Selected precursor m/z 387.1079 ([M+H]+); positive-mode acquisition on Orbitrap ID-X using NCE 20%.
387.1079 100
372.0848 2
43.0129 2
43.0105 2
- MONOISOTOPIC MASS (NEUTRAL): 386.1002
- So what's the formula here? C20H18O8
- Can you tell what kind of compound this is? O-methylated isoflavonoids
- Structural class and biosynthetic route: Shikimates and Phenylpropanoids; Isoflavonoids; Isoflavones
- Output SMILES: COc1cc(-c2coc3cc4c(c(OC)c3c2=O)OCO4)cc(OC)c1OC
- Any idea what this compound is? Irisflorentin
- The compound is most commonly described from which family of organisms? Iridaceae
